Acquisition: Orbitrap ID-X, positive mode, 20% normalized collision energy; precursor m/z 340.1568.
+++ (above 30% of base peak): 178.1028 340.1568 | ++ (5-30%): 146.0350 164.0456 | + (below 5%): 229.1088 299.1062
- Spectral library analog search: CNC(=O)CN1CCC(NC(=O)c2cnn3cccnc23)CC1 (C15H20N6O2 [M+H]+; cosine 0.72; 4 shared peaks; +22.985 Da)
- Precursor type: [M+H]+
- What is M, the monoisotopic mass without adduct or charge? 339.1495
- Determine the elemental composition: C18H18FN5O
- What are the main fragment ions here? 229.1088 C12H13N4O+, 178.1028 C11H13FN+, 146.0350 C7H4N3O+
- Tentative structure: O=C(NC1CCCN(c2ccccc2F)C1)c1cnn2cccnc12
